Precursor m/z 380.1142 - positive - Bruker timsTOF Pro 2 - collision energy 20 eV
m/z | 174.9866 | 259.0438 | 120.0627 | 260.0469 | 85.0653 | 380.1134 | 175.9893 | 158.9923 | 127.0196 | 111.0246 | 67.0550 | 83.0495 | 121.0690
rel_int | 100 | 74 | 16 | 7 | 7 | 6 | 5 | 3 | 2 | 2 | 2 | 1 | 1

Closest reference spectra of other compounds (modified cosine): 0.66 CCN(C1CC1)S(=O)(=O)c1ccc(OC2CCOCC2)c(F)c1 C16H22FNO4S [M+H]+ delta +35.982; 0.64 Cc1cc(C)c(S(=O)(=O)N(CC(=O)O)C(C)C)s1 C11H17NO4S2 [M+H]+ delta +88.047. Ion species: [M+H]+. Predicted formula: C16H20F3NO4S. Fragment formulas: 259.0438 C11H12FO4S+, 120.0627 C5H8F2N+, 85.0653 C5H9O+. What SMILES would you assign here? C(F)(F)CN(C1CC1)S(=O)(=O)c1ccc(OC2CCOCC2)c(F)c1.
